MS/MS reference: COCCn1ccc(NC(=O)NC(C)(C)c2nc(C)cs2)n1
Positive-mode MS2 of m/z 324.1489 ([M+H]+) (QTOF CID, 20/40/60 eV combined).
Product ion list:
mass,Relative intensity [%],label
73.0112,2,
100.0221,2,C4H6NS+
110.0352,2,C4H4N3O+
136.0512,26,C6H6N3O+
140.0534,100,C7H10NS+
142.0982,7,C6H12N3O+
157.0800,5,C7H13N2S+
168.0772,68,C7H10N3O2+
185.1038,16,C7H13N4O2+
CCS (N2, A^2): 174.4
